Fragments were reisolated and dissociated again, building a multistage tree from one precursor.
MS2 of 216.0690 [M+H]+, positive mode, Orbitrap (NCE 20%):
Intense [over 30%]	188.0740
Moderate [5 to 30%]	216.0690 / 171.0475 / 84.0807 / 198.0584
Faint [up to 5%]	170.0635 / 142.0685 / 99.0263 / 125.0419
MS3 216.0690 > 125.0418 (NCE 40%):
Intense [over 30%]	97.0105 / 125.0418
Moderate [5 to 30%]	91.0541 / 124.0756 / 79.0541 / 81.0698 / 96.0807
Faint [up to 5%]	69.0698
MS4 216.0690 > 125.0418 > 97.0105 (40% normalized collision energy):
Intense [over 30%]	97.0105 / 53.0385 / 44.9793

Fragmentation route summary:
C9H14NO3S+ -(C2H5NO3)-> C7H9S+ -(C2H4)-> C5H5S+
{"formula": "C9H13NO3S", "name": "(8S)-10-OXO-6-THIA-9-AZASPIRO[4.5]DECANE-8-CARBOXYLIC ACID", "smiles": "O=C(O)C1CSC2(CCCC2)C(=O)N1"}
